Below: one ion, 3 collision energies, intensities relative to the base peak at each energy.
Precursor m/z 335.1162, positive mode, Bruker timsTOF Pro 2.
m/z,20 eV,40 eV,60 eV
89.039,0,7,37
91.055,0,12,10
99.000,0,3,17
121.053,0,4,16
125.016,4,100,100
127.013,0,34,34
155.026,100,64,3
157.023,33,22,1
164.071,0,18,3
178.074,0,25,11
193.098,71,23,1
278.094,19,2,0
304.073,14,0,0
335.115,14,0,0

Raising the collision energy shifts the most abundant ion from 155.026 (C8H8ClO+) to 125.016 (C7H6Cl+).
{"adduct": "[M+H]+", "fragments": "304.073 C16H15ClNO3+, 278.094 C15H17ClNO2+, 193.098 C10H13N2O2+, 178.074 C9H10N2O2+, 164.071 C9H10NO2+, 155.026 C8H8ClO+, 125.016 C7H6Cl+, 99.000 C5H4Cl+", "formula": "C17H19ClN2O3", "smiles": "CNC(=O)c1ccc(OC)c(NCc2cc(Cl)ccc2OC)c1"}
